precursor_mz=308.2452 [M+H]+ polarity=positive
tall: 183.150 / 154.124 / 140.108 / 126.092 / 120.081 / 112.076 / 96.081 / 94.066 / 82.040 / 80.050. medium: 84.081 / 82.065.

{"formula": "C16H29N5O", "fragments": "140.108 C8H14NO+, 120.081 C8H10N+, 96.081 C6H10N+, 94.066 C6H8N+, 80.050 C5H6N+", "rdbe": "5", "smiles": "C1CN(Cc2cn(C(C)(C)C)nn2)CCC1C(=O)NCCC", "name": "1-[(1-tert-butyl-1H-1,2,3-triazol-4-yl)methyl]-N-propylpiperidine-4-carboxamide", "instrument": "Bruker timsTOF Pro 2", "collision_energy": "60 eV", "ccs": "183.6"}
